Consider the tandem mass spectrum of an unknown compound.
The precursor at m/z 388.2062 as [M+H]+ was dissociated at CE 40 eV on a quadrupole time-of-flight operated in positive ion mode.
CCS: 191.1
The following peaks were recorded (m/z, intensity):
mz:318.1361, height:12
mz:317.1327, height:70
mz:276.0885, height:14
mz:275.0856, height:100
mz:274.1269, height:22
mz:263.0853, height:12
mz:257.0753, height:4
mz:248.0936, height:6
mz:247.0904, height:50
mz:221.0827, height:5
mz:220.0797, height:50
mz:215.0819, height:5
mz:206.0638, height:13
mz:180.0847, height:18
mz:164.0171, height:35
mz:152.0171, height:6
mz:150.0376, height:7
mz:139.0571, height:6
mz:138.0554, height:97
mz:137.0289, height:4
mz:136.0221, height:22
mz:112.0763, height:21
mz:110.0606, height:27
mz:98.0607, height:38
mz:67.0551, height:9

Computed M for [M+H]+: 388.2062 - 1.0073 = 387.1989
10 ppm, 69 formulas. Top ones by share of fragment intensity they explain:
C21H29N3O2S +2.3 ppm, 93%
C13H25N9O5 +2.7 ppm, 88%
C16H30ClN7S +4.5 ppm, 72%
C18H27F2N3O4 +5.1 ppm, 85%
The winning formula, C21H29N3O2S, shows a +2.3 ppm deviation and RDBE 9.
Consistent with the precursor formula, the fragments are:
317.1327 C17H21N2O2S+, loss of pyrrolidine (C4H9N)
275.0856 C14H15N2O2S+, loss of C7H15N
247.0904 C13H15N2OS+, loss of C8H15NO
220.0797 C12H14NOS+, loss of C9H16N2O
164.0171 C8H6NOS+, loss of C13H24N2O
138.0554 C7H8NO2+, loss of C14H22N2S
136.0221 C7H6NS+, loss of C14H24N2O2
110.0606 C6H8NO+, loss of C15H22N2OS
98.0607 C5H8NO+, loss of C16H22N2OS
Structural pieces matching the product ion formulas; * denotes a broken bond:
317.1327 *C(=O)N1CCC(C(=O)N2CCC(C)Sc3ccccc32)CC1
220.0797 *C(*)C(=O)N1CCC(C)Sc2ccccc21
138.0554 *C(=O)C1CCN(C(*)=O)CC1
98.0607 *C(=O)N1CCCC1
It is 2-methyl-5-[1-(pyrrolidine-1-carbonyl)piperidine-4-carbonyl]-2,3,4,5-tetrahydro-1,5-benzothiazepine, C21H29N3O2S; SMILES string CC1CCN(C(=O)C2CCN(C(=O)N3CCCC3)CC2)c2ccccc2S1.
